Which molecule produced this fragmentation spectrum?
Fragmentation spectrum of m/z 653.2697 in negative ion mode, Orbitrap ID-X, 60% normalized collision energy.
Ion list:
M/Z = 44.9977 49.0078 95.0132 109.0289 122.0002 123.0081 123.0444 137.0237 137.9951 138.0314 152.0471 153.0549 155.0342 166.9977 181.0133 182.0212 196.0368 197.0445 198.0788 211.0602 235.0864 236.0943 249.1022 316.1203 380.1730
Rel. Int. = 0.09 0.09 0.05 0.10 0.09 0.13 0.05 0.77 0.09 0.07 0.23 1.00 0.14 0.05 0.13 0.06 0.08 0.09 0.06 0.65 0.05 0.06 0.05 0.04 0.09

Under [M+HCOO]-, neutral M equals 653.2697 - 44.9982 = 608.2715 Da.
5 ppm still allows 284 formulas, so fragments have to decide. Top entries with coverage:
C26H36F3N10O2P +0.4 ppm, 100%
C26H37FN8O8 -0.6 ppm, 100%
C33H40N2O9 -3.1 ppm, 100%
Fragment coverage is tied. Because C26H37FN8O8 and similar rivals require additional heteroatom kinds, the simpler C33H40N2O9 is chosen (-3.1 ppm; RDBE 15).
So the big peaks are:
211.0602 C10H11O5-, loss of C24H30N2O6
155.0342 C7H7O4-, loss of C27H34N2O7
153.0549 C8H9O3-, loss of C26H32N2O8
152.0471 C8H8O3-, loss of C26H33N2O8
109.0289 C6H5O2-, loss of C28H36N2O9
49.0078 C4H-, loss of C30H40N2O11
44.9977 CHO2-, loss of C33H40N2O9
Possible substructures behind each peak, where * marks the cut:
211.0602 *OC(=O)c1cc(OC)c(OC)c(OC)c1
Into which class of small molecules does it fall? Yohimbine alkaloids
Identification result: reserpine (C33H40N2O9) with SMILES COC(=O)C1C2CC3c4[nH]c5cc(OC)ccc5c4CCN3CC2CC(OC(=O)c2cc(OC)c(OC)c(OC)c2)C1OC.
